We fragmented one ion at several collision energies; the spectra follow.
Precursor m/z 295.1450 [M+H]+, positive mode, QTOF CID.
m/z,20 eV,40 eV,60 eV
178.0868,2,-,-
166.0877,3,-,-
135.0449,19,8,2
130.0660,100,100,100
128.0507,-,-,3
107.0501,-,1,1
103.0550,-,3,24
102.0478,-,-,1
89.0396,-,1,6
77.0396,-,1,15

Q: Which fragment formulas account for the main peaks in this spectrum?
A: 135.0449 C8H7O2+, 130.0660 C9H8N+, 103.0550 C8H7+, 77.0396 C6H5+
Q: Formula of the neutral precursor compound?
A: C18H18N2O2
Q: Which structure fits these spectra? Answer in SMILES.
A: CN(Cc1cccc2[nH]ccc12)C(=O)c1cccc(CO)c1
Q: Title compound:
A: 3-(hydroxymethyl)-N-[(1H-indol-4-yl)methyl]-N-methylbenzamide
